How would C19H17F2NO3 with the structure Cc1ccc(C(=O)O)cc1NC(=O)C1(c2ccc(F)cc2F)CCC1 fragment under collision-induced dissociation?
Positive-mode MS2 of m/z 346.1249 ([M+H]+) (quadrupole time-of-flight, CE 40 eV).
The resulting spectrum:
**high** 127.036 [C7H5F2+] 139.036 [C8H5F2+] 153.051 [C9H7F2+] 167.067 [C10H9F2+] 300.084 [C17H12F2NO2+]
**mid** 133.045 147.061 229.071 244.094 [C15H12F2N+] 254.078 [C16H10F2N+] 272.089 [C16H12F2NO+] 290.099 [C16H14F2NO2+] 328.115 [C19H16F2NO2+]
**low** 108.081 [C7H10N+] 142.066 151.036 [C9H5F2+] 165.051 [C10H7F2+] 167.031 [C9H5F2O+] 241.070 252.083
